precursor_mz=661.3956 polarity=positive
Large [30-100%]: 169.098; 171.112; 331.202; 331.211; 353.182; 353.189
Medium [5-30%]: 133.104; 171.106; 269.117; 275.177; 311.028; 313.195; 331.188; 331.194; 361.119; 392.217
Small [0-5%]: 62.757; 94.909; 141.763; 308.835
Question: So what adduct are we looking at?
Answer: [2M+H]+
Question: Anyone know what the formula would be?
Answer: C19H26N2O3
Question: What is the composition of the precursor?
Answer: C38H53N4O6+
Question: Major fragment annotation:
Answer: 275.177 C16H23N2O2+; 171.106 C12H13N+; 169.098 C8H13N2O2+; 133.104 C10H13+
Question: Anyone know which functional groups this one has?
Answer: amide; carbamate; benzene ring; pyrrolidine
Question: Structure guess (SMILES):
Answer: Cc1cc(C)c(CC(=O)N2CCC(CN3CCOC3=O)C2)c(C)c1
Question: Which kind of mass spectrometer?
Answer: Bruker timsTOF Pro 2
Question: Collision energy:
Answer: 60 eV
Question: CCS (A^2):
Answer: 243.7
